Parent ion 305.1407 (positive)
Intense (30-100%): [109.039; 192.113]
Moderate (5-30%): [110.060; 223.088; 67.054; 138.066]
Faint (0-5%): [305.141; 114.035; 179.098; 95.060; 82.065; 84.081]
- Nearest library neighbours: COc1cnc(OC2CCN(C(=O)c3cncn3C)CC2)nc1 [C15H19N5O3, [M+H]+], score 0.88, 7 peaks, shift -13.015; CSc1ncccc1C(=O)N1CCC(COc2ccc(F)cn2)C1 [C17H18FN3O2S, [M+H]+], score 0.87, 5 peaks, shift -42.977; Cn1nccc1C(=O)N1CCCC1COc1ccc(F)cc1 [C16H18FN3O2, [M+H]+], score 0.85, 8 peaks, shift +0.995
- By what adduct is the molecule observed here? [M+H]+
- Neutral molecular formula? C15H17FN4O2
- Substructures: amide, pyridine, pyrrolidine, pyrazole, aryl fluoride
- Proposed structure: C1CC(COc2ccc(F)cn2)CN1C(=O)c1ccnn1C
- Instrument: Orbitrap ID-X
- CE: NCE 30
